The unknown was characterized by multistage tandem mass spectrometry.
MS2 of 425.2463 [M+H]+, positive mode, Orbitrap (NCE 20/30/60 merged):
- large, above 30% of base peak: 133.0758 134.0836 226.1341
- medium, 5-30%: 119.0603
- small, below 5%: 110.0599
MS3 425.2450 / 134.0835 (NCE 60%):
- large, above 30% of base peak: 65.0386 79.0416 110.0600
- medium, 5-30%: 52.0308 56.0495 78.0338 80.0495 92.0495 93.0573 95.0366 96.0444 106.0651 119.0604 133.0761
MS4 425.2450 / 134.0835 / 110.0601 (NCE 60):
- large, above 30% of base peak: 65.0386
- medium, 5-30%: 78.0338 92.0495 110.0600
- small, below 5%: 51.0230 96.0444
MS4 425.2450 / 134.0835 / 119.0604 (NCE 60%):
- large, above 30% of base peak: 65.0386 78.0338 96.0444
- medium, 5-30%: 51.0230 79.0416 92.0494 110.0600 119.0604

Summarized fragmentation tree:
C26H29N6+, minus C18H19N4 gives C8H10N2+, minus CH3 gives C7H7N2+
{"formula": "C26H28N6", "class": "Organoheterocyclic compounds > Pyridines and derivatives > 2-pyridylmethylamines", "smiles": "c1ccc(CN(CCN(Cc2ccccn2)Cc2ccccn2)Cc2ccccn2)nc1", "name": "TPEN"}
